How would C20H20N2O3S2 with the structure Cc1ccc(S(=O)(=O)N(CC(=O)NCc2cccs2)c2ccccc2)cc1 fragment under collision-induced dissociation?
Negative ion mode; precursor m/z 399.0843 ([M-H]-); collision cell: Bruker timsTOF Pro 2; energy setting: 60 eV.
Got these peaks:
63.9620 61
79.9805 53
82.9962 872
91.0426 618
92.0498 560
106.0662 999
107.0504 138
155.0178 319
170.0280 902
180.0801 142
182.0975 610
246.0605 745
